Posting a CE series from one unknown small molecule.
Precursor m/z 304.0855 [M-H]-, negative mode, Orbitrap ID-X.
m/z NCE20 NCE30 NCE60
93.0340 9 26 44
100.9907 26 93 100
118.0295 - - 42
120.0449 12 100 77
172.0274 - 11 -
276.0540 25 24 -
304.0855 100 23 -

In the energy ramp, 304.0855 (C15H15ClN3O2-) starts as the base peak and 100.9907 (C3H2ClN2-) ends as it.
Q: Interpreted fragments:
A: 276.0540 C13H11ClN3O2-, 172.0274 C6H7ClN3O-, 120.0449 C7H6NO-, 118.0295 C7H4NO-, 100.9907 C3H2ClN2-, 93.0340 C6H5O-
Q: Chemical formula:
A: C15H16ClN3O2
Q: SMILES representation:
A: CC(C(=O)NC1CCOc2ccccc21)n1cc(Cl)cn1
